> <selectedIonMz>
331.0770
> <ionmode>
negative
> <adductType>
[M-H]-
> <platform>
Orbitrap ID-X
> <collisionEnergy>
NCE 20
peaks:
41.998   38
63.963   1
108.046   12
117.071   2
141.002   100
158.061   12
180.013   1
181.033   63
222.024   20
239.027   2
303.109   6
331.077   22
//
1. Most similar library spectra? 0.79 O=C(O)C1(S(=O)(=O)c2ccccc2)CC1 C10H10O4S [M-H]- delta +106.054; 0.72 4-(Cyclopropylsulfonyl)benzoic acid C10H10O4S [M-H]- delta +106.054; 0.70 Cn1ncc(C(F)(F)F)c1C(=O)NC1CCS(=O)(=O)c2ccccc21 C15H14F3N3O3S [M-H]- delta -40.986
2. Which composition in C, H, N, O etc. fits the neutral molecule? C16H16N2O4S
3. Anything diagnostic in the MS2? 41.998 = cyanate
4. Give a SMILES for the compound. O=C(NOCc1cccnc1)C1CCS(=O)(=O)c2ccccc21
